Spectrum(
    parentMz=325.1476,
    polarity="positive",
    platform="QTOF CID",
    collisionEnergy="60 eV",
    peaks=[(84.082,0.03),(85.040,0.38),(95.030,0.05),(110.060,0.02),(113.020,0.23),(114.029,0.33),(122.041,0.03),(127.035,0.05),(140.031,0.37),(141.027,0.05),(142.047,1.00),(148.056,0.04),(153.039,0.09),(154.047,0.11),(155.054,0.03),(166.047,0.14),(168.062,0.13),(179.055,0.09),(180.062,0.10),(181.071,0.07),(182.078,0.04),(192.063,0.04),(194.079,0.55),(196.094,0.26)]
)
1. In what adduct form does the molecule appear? [M+H]+
2. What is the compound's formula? C15H18F2N4O2
3. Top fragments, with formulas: 194.079 C11H10F2N+; 142.047 C7H6F2N+; 140.031 C7H4F2N+; 114.029 C3H4N3O2+; 85.040 C3H5N2O+
4. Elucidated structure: O=C1NCC(C(=O)NCC2CCN(c3ccc(F)c(F)c3)C2)N1
5. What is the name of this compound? N-{[1-(3,4-difluorophenyl)pyrrolidin-3-yl]methyl}-2-oxoimidazolidine-4-carboxamide
